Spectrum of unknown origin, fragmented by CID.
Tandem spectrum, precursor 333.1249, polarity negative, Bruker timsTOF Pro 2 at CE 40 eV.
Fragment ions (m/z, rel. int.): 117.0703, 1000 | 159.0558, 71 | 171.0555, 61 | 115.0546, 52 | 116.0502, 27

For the [M-H]- case the neutral comes to 333.1249 + 1.0073 = 334.1322 Da.
10 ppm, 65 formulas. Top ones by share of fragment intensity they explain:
C13H18N8OS -0.8 ppm, 100%
C20H18N2O3 +1.3 ppm, 100%
C17H19FN2O4 -2.1 ppm, 100%
Tied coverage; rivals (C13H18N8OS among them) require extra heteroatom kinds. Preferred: C20H18N2O3, +1.3 ppm, RDBE 13.
Can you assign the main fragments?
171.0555 C10H7N2O-, loss of C10H10O2
159.0558 C9H7N2O-, loss of C11H10O2
117.0703 C9H9-, loss of C11H8N2O3
115.0546 C9H7-, loss of C11H10N2O3
Pieces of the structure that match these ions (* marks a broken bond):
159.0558 *N(*)C(=O)c1cccc(CC#N)c1
The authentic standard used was rac-(3R,4S)-1-[3-(cyanomethyl)benzoyl]-4-phenylpyrrolidine-3-carboxylic acid, C20H18N2O3, SMILES N#CCc1cccc(C(=O)N2CC(C(=O)O)C(c3ccccc3)C2)c1.
